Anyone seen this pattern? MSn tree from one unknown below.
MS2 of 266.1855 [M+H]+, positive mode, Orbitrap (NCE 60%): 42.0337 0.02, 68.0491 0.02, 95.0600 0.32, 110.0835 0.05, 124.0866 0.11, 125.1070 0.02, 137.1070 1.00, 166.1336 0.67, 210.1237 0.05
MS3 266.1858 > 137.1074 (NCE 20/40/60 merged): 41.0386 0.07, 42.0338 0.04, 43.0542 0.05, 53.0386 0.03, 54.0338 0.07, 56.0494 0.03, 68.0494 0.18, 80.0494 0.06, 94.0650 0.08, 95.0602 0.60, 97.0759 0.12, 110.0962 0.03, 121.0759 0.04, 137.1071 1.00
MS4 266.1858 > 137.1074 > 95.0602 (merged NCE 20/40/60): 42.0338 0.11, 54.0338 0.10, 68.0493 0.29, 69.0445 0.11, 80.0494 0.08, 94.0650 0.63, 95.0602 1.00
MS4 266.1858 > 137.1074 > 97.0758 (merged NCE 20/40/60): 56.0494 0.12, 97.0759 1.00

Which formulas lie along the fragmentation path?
C14H24N3O2+ -(C6H11NO2)-> C8H13N2+ -(C3H6)-> C5H7N2+
C14H24N3O2+ -(C6H11NO2)-> C8H13N2+ -(C3H4)-> C5H9N2+
Question: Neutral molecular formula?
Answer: C14H23N3O2
Question: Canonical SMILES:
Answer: CC(C)c1n[nH]c2c1CN(C(=O)OC(C)(C)C)CC2
